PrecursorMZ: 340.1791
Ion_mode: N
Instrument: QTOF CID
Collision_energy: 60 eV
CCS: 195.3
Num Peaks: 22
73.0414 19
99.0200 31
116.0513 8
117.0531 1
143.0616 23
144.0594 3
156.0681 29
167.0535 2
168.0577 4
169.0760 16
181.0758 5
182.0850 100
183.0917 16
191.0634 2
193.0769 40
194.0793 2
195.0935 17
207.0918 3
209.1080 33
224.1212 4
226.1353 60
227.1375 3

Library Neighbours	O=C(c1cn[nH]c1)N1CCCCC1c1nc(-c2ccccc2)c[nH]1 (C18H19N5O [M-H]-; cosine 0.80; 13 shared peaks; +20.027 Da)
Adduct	[M-H]-
Formula	C18H23N5O2
Precursor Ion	C18H22N5O2-
Smiles	[nH]1cc(-c2ccccc2)nc1C1CCCCN1C(=O)CNC(=O)NC
Name	3-methyl-1-{2-oxo-2-[2-(4-phenyl-1H-imidazol-2-yl)piperidin-1-yl]ethyl}urea
